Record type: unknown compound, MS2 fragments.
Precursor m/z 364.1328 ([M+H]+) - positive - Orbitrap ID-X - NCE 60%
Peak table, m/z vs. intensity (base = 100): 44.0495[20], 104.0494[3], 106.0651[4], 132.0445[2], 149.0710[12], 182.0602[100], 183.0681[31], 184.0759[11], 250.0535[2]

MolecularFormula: C17H21N3O4S
Compound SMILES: CC(N)CC(=O)NCc1cccnc1Oc1cccc(S(C)(=O)=O)c1
